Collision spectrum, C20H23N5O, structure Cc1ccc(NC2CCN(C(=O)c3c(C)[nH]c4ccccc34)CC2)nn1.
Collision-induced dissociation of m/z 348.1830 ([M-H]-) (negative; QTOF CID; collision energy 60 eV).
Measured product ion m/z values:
107.0635 2
108.0573 100 C5H6N3-
130.0663 10 C9H8N-
134.0724 45 C7H8N3-
191.1314 13 C10H15N4-
CCS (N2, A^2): 192.7
